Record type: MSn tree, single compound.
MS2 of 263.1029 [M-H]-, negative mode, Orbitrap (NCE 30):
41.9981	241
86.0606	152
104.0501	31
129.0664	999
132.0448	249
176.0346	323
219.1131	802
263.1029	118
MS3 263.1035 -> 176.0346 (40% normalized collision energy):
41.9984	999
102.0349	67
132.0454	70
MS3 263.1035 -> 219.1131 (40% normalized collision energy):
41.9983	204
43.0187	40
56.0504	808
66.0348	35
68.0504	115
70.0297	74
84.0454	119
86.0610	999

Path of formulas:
C13H15N2O4- -(C4H9NO)-> C9H6NO3-
C13H15N2O4- -(CO2)-> C12H15N2O2-
What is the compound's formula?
C13H16N2O4
SMILES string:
O=C(NCc1cccc(C(=O)O)c1)N1CCOCC1
